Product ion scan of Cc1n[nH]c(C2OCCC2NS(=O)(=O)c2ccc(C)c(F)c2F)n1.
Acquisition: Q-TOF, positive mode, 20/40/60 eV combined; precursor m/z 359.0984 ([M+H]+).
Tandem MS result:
(84.0562 5) C3H6N3+
(96.0560 5) C4H6N3+
(97.0638 18)
(110.0354 5) C4H4N3O+
(110.0718 5) C5H8N3+
(121.0640 3)
(122.0715 5) C6H8N3+
(123.0744 6)
(124.0870 33) C6H10N3+
(127.0358 10) C7H5F2+
(137.0825 10) C6H9N4+
(138.0900 18)
(149.0825 32) C7H9N4+
(150.0897 18)
(152.0822 17) C7H10N3O+
(168.1009 3)
(190.9976 3) C7H5F2O2S+
(329.0884 5) C13H15F2N4O2S+
(341.0881 5) C14H15F2N4O2S+
(359.0987 100) C14H17F2N4O3S+
